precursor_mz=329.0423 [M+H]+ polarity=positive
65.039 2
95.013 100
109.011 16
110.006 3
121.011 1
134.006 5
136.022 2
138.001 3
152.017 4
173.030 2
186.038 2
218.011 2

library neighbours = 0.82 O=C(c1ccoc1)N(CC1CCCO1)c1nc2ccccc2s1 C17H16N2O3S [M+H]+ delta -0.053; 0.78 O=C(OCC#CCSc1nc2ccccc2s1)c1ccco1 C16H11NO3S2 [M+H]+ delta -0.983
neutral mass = 328.0340
candidate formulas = C15H17ClO2S2 (-2.5 ppm), C16H12N2O2S2 (+3.1 ppm), C14H9N4O4P (-3.4 ppm), C10H5N10O2P (+4.8 ppm); 59 CHNOPSFCl formulas within 5 ppm
formula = C16H12N2O2S2
rdbe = 12
smiles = O=C(c1ccco1)N1N=C(c2cccs2)CC1c1cccs1
instrument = Orbitrap ID-X
collision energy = NCE 60
